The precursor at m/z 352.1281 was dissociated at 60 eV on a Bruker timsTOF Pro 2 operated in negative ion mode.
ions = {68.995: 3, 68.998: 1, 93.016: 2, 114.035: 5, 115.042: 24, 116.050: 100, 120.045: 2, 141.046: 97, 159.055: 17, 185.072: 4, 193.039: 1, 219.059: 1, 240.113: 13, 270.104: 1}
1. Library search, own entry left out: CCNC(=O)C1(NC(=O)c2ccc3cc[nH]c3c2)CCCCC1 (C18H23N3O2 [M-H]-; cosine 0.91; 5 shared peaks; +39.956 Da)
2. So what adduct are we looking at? [M-H]-
3. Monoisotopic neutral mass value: 353.1351
4. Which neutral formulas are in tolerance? C17H18F3N3O2 (+0.8 ppm), C15H15N9O2 (+1.4 ppm), C12H21F6N3S (-1.9 ppm), C15H29ClNO2PS (+2.4 ppm), C13H20N7O3P (-3.3 ppm); 66 CHNOPSFCl formulas within 10 ppm
5. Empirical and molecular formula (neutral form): C17H18F3N3O2
6. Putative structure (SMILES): CC(=O)N1CC(NC(=O)c2cccc3[nH]ccc23)CCC1C(F)(F)F
7. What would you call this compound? N-[1-acetyl-6-(trifluoromethyl)piperidin-3-yl]-1H-indole-4-carboxamide
